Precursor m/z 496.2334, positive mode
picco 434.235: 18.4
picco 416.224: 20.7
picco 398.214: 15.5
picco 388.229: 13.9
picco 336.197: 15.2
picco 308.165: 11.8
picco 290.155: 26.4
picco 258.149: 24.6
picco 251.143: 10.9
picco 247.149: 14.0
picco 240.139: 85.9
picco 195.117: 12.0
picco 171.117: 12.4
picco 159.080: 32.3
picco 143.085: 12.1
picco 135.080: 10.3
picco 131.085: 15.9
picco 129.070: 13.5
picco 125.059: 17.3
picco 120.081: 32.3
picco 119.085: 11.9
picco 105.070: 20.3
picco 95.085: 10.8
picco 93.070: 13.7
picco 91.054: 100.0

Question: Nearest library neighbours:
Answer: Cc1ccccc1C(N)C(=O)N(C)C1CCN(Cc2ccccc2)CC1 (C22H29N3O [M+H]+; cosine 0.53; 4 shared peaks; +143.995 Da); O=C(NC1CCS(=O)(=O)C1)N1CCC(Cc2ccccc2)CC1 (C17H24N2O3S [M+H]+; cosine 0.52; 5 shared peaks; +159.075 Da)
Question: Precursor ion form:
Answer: [M+H]+
Question: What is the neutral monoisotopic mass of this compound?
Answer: 495.2257
Question: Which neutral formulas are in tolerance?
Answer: C19H35FN5O7P (+0.6 ppm), C28H33NO7 (+0.9 ppm), C20H37F4NO6S (-3.3 ppm); 107 CHNOPSFCl formulas within 5 ppm
Question: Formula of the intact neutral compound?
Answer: C28H33NO7
Question: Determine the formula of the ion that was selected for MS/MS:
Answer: C28H34NO7+
Question: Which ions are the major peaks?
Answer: 416.224 C27H30NO3+; 171.117 C13H15+; 143.085 C11H11+; 120.081 C8H10N+; 119.085 C9H11+; 105.070 C8H9+; 93.070 C7H9+; 91.054 C7H7+
Question: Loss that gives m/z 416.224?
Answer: CH4O4
Question: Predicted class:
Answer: Cytochalasans
Question: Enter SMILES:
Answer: CC1CC=CC2C3OC3(C)C(C)C3C(Cc4ccccc4)NC(=O)C23OC(=O)OC=CC(C)(O)C1=O
Question: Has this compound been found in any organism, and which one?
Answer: Mariannaea elegans, Aspergillus flavipes, Aspergillus clavatus and others
Question: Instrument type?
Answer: Orbitrap ID-X
Question: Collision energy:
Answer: stepped or merged NCE 20/30/60
